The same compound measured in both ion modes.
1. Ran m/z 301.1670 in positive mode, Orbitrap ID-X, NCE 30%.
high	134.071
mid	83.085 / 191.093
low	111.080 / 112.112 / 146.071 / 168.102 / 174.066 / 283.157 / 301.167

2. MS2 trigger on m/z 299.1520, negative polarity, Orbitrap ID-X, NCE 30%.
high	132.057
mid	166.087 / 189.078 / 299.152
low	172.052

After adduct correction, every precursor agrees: 300.1597 from 301.1670 as [M+H]+; 300.1593 from 299.1520 as [M-H]-.
{"formula": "C16H20N4O2", "fragments": "from the [M-H]- precursor, 189.078 C9H9N4O-; 166.087 C9H12NO2-; 132.057 C7H6N3-", "smiles": "O=C(NCC(=O)Nc1nc2ccccc2[nH]1)C1CCCCC1"}
